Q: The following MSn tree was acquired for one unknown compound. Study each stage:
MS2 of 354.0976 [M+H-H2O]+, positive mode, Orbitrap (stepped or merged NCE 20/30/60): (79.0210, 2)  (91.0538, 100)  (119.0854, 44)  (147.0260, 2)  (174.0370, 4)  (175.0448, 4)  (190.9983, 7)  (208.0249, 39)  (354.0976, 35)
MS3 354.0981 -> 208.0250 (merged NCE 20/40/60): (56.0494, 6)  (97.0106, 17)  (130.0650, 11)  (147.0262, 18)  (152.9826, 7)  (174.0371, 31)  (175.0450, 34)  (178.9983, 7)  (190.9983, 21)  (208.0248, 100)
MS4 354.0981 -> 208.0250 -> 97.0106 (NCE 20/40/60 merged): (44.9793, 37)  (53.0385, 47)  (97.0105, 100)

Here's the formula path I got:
C20H20NOS2+ -(C10H10O)-> C10H10NS2+ -(C5H5NS)-> C5H5S+
Formula	C20H21NO2S2
Smiles	CCC(C(=O)NCc1ccc(C(O)c2ccsc2)s1)c1ccccc1
